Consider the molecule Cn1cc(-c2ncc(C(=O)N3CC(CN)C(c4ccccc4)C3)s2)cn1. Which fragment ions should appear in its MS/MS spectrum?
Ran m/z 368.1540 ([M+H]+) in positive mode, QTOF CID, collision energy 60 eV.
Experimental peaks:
+++, above 30% of base peak: 164.028. ++, 5-30%: 120.056, 137.017. +, below 5%: 91.054, 125.017, 128.062, 192.023.
Ion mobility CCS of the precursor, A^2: 197.3
